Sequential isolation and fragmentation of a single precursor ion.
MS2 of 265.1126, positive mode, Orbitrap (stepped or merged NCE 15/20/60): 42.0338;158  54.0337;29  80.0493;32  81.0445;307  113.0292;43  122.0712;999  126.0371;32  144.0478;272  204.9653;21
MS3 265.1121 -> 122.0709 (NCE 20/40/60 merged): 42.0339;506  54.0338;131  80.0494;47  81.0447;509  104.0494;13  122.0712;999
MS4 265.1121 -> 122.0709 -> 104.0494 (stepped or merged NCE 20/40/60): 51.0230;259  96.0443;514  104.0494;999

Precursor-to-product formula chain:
C12H17N4OS+ -(C6H9NOS)-> C6H8N3+
adduct: [M]+
formula: C12H17N4OS+
np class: Alkaloids > Nicotinic acid alkaloids > Pyridine alkaloids
name: thiamine
smiles: Nc1nc(C)ncc1C[n+]1csc(CCO)c1C
